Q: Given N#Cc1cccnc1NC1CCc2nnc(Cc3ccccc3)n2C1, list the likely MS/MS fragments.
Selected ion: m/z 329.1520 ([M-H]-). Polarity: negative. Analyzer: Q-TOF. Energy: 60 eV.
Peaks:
91.029 = 4% <C5H3N2->; 116.024 = 5% <C6H2N3->; 116.051 = 16% <C8H6N->; 117.048 = 7%; 118.041 = 100% <C6H4N3->; 119.050 = 3% <C6H5N3->; 130.052 = 2%; 171.079 = 11% <C10H9N3->; 172.088 = 11% <C10H10N3->
CCS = 183.6
